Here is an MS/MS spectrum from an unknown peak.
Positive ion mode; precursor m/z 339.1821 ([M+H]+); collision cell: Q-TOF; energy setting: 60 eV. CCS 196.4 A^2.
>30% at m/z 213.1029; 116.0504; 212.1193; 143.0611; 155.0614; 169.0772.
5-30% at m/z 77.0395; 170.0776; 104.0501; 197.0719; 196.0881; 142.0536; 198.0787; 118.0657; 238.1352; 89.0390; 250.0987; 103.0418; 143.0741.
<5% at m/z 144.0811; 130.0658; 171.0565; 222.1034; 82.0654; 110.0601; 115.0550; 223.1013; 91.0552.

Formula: C19H22N4O2
Name: N-[(2-ethyl-1,3-oxazol-5-yl)methyl]-1-phenyl-5-(propan-2-yl)-1H-pyrazole-3-carboxamide
Smiles: CCc1ncc(CNC(=O)c2cc(C(C)C)n(-c3ccccc3)n2)o1
